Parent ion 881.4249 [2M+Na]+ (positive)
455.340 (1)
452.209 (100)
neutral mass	429.2198
formula	C22H31N5O2S
instrument	Bruker timsTOF Pro 2
collision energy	20/40/60 eV combined
ccs	289.4
